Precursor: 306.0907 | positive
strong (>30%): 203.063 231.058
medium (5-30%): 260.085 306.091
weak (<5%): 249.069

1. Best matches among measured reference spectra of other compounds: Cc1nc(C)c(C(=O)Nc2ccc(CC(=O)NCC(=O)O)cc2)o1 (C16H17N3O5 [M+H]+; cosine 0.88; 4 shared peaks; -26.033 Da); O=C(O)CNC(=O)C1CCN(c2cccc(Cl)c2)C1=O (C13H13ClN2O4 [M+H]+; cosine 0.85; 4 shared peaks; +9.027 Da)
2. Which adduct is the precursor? [M+H]+
3. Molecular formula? C14H15N3O3S
4. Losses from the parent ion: CH2O2 (formic acid (or H2O + CO)) to 260.085; C2H5NO2 (glycine) to 231.058
5. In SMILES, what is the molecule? Nc1c(C(=O)NCC(=O)O)sc2nc3c(cc12)CCCC3
6. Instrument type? Orbitrap ID-X
7. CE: NCE 45
